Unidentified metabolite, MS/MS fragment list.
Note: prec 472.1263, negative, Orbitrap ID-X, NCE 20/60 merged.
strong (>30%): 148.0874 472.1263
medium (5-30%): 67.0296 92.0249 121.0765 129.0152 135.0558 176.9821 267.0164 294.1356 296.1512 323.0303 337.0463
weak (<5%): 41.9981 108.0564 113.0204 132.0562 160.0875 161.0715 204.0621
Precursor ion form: [M-H]-
Molecular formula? C22H21F2N5O3S
Tentative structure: Nc1nccc(C2CCCN(C(=O)c3cccc(NS(=O)(=O)c4ccc(F)c(F)c4)c3)C2)n1
